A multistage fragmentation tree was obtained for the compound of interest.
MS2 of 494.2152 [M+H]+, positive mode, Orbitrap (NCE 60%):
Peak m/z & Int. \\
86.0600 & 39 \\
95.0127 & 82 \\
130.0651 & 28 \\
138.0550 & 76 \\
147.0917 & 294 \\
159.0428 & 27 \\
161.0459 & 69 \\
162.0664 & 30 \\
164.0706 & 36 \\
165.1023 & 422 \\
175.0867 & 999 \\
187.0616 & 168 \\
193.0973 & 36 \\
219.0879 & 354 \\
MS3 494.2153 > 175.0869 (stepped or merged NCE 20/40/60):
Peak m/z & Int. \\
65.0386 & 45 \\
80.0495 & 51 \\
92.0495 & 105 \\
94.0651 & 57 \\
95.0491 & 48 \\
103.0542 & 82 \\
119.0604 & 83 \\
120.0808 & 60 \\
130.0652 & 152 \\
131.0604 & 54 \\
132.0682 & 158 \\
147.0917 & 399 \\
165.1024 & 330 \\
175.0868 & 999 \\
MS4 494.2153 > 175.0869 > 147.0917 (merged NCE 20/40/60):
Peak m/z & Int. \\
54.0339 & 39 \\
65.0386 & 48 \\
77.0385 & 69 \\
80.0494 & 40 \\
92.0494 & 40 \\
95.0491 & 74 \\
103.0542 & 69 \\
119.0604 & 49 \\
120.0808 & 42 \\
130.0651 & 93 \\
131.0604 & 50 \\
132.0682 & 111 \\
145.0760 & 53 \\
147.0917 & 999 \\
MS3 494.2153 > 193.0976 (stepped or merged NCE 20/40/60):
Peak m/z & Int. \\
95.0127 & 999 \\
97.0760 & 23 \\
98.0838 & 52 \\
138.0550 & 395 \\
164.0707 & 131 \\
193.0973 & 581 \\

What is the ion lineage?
C24H28N7O5+ -(C14H17N5O4)-> C10H11N2O+ -(CO)-> C9H11N2+
C24H28N7O5+ -(C14H15N5O3)-> C10H13N2O2+
Which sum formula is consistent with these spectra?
C24H27N7O5
What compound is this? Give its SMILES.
O=Cc1nc2c(cc1CN1CCOCC1=O)CCCN2C(=O)Nc1cc(NCCOC)c(C#N)cn1
Molecule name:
FGFR4-IN-1
